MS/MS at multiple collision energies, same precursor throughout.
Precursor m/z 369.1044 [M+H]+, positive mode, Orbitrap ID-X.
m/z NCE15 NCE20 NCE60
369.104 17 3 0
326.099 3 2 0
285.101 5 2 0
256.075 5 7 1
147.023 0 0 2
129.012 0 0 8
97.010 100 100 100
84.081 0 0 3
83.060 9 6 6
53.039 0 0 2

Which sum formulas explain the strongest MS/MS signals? 97.010 C5H5S+
Elemental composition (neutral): C15H20N4O3S2
Structure, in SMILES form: Cn1ccnc1S(=O)(=O)C1CCN(C(=O)NCc2cccs2)CC1
